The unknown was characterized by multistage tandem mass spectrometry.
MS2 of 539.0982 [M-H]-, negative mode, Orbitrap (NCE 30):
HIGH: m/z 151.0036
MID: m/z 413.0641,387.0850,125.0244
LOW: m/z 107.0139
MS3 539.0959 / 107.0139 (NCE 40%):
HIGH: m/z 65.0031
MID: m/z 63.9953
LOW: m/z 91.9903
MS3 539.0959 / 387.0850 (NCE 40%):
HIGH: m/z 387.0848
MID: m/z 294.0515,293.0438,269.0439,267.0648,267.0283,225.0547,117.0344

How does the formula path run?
C30H19O10-, minus C24H16O8 gives C6H3O2-
C30H19O10-, minus C7H4O4 gives C23H15O6-
1. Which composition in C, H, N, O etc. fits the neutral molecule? C30H20O10
2. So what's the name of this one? Volkensiflavone
3. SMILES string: O=C1c2c(O)cc(O)cc2OC(c2ccc(O)cc2)C1c1c(O)cc(O)c2c(=O)cc(-c3ccc(O)cc3)oc12
4. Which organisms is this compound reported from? Garcinia multiflora, Garcinia macrophylla, Garcinia brasiliensis, among others
